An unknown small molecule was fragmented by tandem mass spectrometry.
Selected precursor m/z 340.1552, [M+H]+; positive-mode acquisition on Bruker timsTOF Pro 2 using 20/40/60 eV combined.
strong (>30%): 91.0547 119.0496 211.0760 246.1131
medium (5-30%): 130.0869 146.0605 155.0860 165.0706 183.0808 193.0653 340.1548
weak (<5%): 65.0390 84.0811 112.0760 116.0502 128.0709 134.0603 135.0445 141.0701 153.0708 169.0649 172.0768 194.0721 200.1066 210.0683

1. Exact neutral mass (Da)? 339.1471
2. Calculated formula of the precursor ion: C20H22NO4+
3. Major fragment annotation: 246.1131 C14H16NO3+, 211.0760 C14H11O2+, 146.0605 C9H8NO+, 119.0496 C8H7O+, 91.0547 C7H7+
4. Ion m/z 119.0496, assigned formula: C8H7O+
5. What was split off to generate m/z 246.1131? C6H6O
6. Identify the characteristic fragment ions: 91.0547 = benzyl/tropylium
7. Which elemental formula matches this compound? C20H21NO4
8. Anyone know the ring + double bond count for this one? 11
9. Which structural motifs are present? carboxylic acid, amide, benzene ring, piperidine
10. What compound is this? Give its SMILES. O=C(O)C1CCCN(C(=O)c2ccccc2COc2ccccc2)C1
